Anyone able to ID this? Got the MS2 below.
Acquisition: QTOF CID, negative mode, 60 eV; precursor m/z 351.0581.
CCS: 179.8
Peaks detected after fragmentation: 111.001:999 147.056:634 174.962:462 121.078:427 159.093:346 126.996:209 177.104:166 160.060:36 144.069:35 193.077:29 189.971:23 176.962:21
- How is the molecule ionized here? [M-H]-
- List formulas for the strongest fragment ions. 174.962 C6H4ClO2S-, 147.056 C8H7N2O-, 111.001 C6H4Cl-
- Give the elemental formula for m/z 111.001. C6H4Cl-
- The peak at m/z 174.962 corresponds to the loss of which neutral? C10H12N2O
- Determine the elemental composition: C16H17ClN2O3S
- Connectivity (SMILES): c1(NS(=O)(=O)c2cccc(Cl)c2)cccc(NC(=O)CC)c1C
